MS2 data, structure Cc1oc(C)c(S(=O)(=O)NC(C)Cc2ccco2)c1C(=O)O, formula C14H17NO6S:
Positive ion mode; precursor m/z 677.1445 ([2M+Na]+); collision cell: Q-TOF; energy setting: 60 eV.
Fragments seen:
big peaks, > 30 % at m/z 228.033 [C9H10NO4S+] 268.022 350.068 [C14H17NNaO6S+].
mid-size peaks, 5–30 % at m/z 203.002 [C7H7O5S+].
